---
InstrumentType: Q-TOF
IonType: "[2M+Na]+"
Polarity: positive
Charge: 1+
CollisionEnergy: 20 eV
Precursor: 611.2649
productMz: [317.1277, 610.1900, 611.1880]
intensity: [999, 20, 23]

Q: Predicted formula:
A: C15H19FN2O3
Q: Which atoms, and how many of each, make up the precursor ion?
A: C30H38F2N4NaO6+
